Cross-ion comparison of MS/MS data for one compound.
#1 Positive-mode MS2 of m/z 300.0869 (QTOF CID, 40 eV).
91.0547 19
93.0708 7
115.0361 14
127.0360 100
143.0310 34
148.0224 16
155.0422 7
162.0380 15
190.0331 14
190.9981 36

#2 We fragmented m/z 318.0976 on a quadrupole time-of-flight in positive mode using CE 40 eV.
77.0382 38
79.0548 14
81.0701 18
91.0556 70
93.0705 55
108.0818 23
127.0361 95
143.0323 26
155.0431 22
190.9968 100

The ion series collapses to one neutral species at 317.0902 from 300.0869 as [M+H-H2O]+; 317.0903 from 318.0976 as [M+H]+.
Best-fit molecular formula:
C14H17F2NO3S
Major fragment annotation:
from the [M+H]+ precursor, 127.0361 C7H5F2+; 81.0701 C6H9+; 79.0548 C6H7+; 77.0382 C6H5+
What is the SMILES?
Cc1cc(F)c(S(=O)(=O)NCC2CC3CCC2O3)cc1F
Assigned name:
2,5-difluoro-4-methyl-N-({7-oxabicyclo[2.2.1]heptan-2-yl}methyl)benzene-1-sulfonamide
